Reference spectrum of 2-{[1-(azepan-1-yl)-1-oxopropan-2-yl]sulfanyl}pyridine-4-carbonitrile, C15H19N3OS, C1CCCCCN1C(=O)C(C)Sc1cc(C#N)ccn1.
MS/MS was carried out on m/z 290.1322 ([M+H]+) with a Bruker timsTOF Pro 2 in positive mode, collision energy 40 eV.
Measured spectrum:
98.097 <0.036> C6H12N+; 100.113 <0.035> C6H14N+; 105.045 <0.052> C6H5N2+; 129.045 <0.059>; 137.017 <0.031> C6H5N2S+; 163.033 <1.000> C8H7N2S+; 165.030 <0.059>; 191.028 <0.038> C9H7N2OS+
